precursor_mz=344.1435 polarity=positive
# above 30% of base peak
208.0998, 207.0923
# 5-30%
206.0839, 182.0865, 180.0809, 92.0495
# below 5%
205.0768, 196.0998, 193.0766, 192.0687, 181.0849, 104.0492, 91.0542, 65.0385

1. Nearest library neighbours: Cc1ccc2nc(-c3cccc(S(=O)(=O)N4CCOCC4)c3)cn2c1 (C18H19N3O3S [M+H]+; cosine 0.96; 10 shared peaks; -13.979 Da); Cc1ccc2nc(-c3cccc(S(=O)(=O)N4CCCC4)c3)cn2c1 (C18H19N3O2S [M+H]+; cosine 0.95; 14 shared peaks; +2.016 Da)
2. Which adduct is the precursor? [M+H]+
3. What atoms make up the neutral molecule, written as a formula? C18H21N3O2S
4. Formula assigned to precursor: C18H22N3O2S+
5. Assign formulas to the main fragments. 208.0998 C14H12N2+; 207.0923 C14H11N2+; 206.0839 C14H10N2+; 193.0766 C13H9N2+; 192.0687 C13H8N2+
6. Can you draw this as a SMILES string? CCN(CC)S(=O)(=O)c1ccc(-c2cn3ccc(C)cc3n2)cc1
7. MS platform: Bruker timsTOF Pro 2
8. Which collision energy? 60 eV
9. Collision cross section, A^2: 189.0
